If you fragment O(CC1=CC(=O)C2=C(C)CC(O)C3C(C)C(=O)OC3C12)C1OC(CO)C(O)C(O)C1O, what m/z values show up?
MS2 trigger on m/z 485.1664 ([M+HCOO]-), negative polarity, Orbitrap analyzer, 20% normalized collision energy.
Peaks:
strong (>30%): 215.107 [C14H15O2-] 439.158 [C21H27O10-]
medium (5-30%): 44.998 [CHO2-] 59.014 [C2H3O2-] 89.024 [C3H5O3-] 101.024 [C4H5O3-] 119.035 [C4H7O4-] 179.056 [C6H11O6-] 197.097 [C14H13O-] 259.096 [C15H15O4-] 421.148 [C21H25O9-] 485.164
